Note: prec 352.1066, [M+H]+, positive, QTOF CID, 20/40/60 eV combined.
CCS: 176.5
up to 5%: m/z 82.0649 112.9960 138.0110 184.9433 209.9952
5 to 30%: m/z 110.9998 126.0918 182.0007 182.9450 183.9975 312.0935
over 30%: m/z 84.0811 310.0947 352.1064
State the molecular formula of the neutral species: C16H18ClN3O4. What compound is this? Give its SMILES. CC(=O)N1CCC(NC(=O)Cn2c(=O)oc3cc(Cl)ccc32)CC1.
